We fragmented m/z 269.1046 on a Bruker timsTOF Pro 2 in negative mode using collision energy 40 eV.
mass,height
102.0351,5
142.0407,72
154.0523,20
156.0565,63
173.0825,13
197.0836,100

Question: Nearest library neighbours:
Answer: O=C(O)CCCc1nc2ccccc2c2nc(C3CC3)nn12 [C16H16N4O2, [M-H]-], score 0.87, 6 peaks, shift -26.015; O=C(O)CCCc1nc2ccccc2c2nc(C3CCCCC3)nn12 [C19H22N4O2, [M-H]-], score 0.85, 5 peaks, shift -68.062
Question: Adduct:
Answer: [M-H]-
Question: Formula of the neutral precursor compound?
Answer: C14H14N4O2
Question: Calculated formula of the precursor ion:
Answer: C14H13N4O2-
Question: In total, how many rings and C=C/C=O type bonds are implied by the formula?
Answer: 10
Question: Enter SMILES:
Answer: Cc1nc2c3ccccc3nc(CCCC(=O)O)n2n1
